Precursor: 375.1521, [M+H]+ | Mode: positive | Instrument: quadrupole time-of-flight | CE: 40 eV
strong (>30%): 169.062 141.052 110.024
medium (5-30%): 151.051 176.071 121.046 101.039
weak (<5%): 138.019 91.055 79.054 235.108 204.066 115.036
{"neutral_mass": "374.1442", "precursor_ion": "C20H21F2N2O3+", "fragments": "169.062 C7H9N2O3+, 141.052 C8H7F2+, 138.019 C6H4NO3+, 101.039 C8H5+", "formula": "C20H20F2N2O3", "rdbe": "11", "groups": "amide, imide, benzene ring, aryl fluoride", "smiles": "c1(C(C)N(C)C(=O)CN2C(=O)C3C4C=CC(C4)C3C2=O)ccc(F)c(F)c1"}
